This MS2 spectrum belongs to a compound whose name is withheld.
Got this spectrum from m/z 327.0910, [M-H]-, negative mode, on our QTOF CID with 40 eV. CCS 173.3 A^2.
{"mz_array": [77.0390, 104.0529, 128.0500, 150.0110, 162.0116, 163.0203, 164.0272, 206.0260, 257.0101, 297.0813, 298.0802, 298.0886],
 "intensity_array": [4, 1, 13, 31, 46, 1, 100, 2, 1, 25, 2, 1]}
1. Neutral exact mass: 328.0979
2. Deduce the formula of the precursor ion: C18H16ClN2O2-
3. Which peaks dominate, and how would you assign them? 297.0813 C17H14ClN2O-, 164.0272 C9H7ClN-, 162.0116 C9H5ClN-, 150.0110 C8H5ClN-, 128.0500 C9H6N-, 77.0390 C6H5-
4. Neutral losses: CH2O (formaldehyde) to 297.0813
5. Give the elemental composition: C18H17ClN2O2
6. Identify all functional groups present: amide; alcohol; benzene ring; indole; aryl chloride
7. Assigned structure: O=C(Cc1c[nH]c2ccc(Cl)cc12)NC(CO)c1ccccc1
